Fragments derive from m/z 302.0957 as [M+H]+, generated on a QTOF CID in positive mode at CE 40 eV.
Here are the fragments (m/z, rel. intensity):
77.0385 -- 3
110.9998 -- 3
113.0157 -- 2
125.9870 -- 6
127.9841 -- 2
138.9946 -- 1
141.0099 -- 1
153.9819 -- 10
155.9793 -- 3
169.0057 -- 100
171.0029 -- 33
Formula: C14H17ClFNO3
Name: [1-(2-chloro-6-methoxybenzoyl)-3-fluoropiperidin-3-yl]methanol
Smiles: c1ccc(OC)c(C(=O)N2CCCC(F)(CO)C2)c1Cl
